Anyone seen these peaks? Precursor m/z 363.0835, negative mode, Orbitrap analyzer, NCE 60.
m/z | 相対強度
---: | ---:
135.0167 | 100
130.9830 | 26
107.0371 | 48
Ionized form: [M+Cl]-. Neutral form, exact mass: 328.1147. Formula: C14H15F3N4O2. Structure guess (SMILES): COc1cccc(NC(=O)NCCn2ccc(C(F)(F)F)n2)c1.
